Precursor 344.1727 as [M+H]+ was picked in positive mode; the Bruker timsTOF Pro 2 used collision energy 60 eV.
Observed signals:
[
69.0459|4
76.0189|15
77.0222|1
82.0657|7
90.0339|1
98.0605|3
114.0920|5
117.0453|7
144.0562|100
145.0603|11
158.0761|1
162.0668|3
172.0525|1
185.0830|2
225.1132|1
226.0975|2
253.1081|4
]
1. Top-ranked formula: C17H21N5O3
2. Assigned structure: CNC(=O)C1(COC)CCCN1C(=O)c1cc(-n2cccn2)ccn1
3. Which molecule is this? 2-(methoxymethyl)-N-methyl-1-[4-(1H-pyrazol-1-yl)pyridine-2-carbonyl]pyrrolidine-2-carboxamide
